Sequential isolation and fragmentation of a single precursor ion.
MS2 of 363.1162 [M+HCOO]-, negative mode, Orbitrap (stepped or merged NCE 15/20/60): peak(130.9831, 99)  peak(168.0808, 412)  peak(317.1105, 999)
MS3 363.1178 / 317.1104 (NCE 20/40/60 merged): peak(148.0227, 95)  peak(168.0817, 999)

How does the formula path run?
C21H19N2O2S-, minus CH2O2 gives C20H17N2S-
Candidate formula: C20H18N2S. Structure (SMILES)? N(C(=S)NCc1ccccc1)c1ccc(-c2ccccc2)cc1. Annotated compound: 1-benzyl-3-(biphenyl-4-yl)thiourea.
